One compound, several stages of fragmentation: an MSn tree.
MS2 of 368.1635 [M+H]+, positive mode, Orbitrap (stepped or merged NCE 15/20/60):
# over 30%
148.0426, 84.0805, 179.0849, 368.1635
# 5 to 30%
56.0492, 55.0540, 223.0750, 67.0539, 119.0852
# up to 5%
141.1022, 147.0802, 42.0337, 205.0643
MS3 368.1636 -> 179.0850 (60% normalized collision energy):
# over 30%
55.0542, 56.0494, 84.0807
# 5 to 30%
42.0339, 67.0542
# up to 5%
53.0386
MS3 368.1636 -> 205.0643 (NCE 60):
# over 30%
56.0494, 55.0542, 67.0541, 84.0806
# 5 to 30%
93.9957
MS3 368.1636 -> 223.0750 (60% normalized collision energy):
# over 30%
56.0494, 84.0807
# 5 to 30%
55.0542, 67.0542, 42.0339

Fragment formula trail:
C17H26N3O4S+ -(C11H11NO2)-> C6H15N2O2S+
C17H26N3O4S+ -(C10H13NO)-> C7H13N2O3S+
{"formula": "C17H25N3O4S", "smiles": "CNS(=O)(=O)C1CCN(C(=O)NC2COc3c(C)cccc3C2)CC1"}
